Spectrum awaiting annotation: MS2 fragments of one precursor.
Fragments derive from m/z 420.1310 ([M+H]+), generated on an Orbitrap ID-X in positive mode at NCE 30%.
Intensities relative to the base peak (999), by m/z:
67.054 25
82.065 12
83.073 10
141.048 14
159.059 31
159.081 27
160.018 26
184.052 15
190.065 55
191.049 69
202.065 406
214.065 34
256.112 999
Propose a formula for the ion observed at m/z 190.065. C6H12N3O2S+
Molecular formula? C16H20F3N5O3S
What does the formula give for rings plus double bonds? 8
Functional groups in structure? sulfonamide, piperidine, imidazole, pyrimidine, trifluoromethyl
What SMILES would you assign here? CC(C)n1cnc(S(=O)(=O)N2CCC(Oc3nccc(C(F)(F)F)n3)CC2)c1
